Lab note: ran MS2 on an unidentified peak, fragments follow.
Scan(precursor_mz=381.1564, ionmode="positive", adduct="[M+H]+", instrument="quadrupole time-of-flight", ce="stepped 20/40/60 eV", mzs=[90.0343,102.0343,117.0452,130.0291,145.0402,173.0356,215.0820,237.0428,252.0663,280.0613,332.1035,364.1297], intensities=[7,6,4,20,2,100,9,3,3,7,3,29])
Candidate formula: C20H20N4O4. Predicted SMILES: COc1ccc(C(N)=O)cc1NC(=O)c1ccccc1-c1nc(C(C)C)no1.
